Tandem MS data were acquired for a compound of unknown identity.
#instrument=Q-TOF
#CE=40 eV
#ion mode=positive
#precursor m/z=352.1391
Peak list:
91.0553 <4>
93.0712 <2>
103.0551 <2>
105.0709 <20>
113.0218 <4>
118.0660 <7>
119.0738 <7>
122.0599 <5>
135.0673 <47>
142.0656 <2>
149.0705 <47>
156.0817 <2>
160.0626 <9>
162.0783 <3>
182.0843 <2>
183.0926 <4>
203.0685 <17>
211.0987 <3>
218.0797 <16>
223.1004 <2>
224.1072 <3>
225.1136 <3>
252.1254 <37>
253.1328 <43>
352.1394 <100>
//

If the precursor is [M+H]+, then M = 352.1391 - 1.0073 = 351.1318 Da.
Taking C16H16F3N5O from the 66 candidates at 10 ppm (+3.2 ppm error, RDBE 10).
Identify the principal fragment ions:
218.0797 C10H11F3NO+, loss of C6H6N4
203.0685 C10H10F3O+, loss of C6H7N5
113.0218 C3H4F3O+, loss of C13H13N5
Formula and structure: C16H16F3N5O; Cc1nc2ccc(NCc3cccc(COCC(F)(F)F)c3)nn2n1
